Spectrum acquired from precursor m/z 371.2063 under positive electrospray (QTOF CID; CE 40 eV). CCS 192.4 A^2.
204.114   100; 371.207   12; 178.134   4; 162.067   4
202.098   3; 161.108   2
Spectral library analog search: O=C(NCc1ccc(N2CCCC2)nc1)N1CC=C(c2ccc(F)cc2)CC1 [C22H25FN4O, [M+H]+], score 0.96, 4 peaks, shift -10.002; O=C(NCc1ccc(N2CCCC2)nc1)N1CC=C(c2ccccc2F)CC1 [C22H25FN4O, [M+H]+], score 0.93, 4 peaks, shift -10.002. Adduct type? [M+H]+. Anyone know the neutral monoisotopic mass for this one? 370.1980. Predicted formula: C18H25F3N4O. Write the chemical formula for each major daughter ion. 204.114 C11H14N3O+, 202.098 C11H12N3O+, 178.134 C10H16N3+, 162.067 C8H8N3O+. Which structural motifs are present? urea; pyridine; pyrrolidine; trifluoromethyl. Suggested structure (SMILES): O=C(NCc1ccnc(N2CCCC2)c1)NC1CCC(C(F)(F)F)CC1. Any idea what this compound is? 1-{[2-(pyrrolidin-1-yl)pyridin-4-yl]methyl}-3-[4-(trifluoromethyl)cyclohexyl]urea.
